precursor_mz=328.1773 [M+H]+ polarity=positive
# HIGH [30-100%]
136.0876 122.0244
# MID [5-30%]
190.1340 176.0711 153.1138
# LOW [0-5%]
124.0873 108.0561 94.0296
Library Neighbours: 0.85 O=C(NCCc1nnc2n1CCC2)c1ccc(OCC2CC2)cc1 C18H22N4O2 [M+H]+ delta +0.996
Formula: C17H21N5O2
Fragments: 176.0711 C10H10NO2+, 153.1138 C7H13N4+, 136.0876 C7H10N3+, 122.0244 C6H4NO2+, 108.0561 C5H6N3+
Smiles: O=C(NCCc1nnc2n1CCC2)c1ccc(OCC2CC2)nc1
Instrument: Bruker timsTOF Pro 2
Collision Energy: 40 eV
Ccs: 190.4
